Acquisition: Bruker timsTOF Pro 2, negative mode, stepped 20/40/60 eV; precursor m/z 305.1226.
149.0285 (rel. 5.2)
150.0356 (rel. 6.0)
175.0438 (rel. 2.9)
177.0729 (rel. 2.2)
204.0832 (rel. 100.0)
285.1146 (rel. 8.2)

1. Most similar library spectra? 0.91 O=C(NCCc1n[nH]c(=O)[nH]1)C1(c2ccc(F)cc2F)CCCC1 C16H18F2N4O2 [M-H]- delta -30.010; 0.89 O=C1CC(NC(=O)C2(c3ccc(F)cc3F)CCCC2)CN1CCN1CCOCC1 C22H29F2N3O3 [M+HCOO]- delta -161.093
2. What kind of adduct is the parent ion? [M-H]-
3. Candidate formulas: C15H16F2N4O (+2.2 ppm), C9H18F4N4O3 (-5.3 ppm), C11H22ClF3N2O2 (-7.6 ppm), C10H19FN6O2S (+8.0 ppm); 34 CHNOPSFCl formulas within 10 ppm
4. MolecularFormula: C15H16F2N4O
5. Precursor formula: C15H15F2N4O-
6. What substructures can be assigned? amide, benzene ring, aryl fluoride
7. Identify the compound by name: 1-(2,4-difluorophenyl)-N-[(4H-1,2,4-triazol-3-yl)methyl]cyclopentane-1-carboxamide
8. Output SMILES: O=C(NCc1nnc[nH]1)C1(c2ccc(F)cc2F)CCCC1
